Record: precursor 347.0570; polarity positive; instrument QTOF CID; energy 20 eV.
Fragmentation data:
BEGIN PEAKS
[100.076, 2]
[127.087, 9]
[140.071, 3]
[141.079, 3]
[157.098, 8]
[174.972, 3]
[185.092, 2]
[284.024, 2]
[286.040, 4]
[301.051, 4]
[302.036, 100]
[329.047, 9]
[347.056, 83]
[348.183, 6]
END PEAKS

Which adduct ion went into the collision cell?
[M+H]+
Which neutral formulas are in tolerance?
C14H12F2O8 (-0.9 ppm), C10H9ClF2N8O2 (-2.3 ppm), C14H16Cl2N2O4 (+2.9 ppm), C15H17Cl2FN2S (+6.8 ppm); 124 CHNOPSFCl formulas within 10 ppm
Q: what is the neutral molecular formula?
C14H16Cl2N2O4
Determine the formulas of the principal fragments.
329.047 C14H15Cl2N2O3+; 302.036 C13H14Cl2NO3+; 301.051 C13H15Cl2N2O2+; 286.040 C13H14Cl2NO2+; 157.098 C7H13N2O2+; 127.087 C6H11N2O+
Groups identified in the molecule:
amide, alcohol, benzene ring, piperidine, aryl chloride
Elucidated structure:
NC(=O)C1(O)CCCN(C(=O)COc2ccc(Cl)c(Cl)c2)C1
